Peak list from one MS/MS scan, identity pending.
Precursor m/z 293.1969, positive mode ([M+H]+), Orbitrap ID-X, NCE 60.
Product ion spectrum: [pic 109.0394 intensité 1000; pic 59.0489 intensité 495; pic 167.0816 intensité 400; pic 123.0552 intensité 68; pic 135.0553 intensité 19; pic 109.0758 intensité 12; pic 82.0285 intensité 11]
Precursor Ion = C15H25N4O2+
Fragments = 167.0816 C8H11N2O2+, 123.0552 C6H7N2O+, 109.0394 C5H5N2O+, 59.0489 C3H7O+
Formula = C15H24N4O2
Smiles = COCCn1ncc(C(=O)N2CC3CCCC3(N)C2)c1C
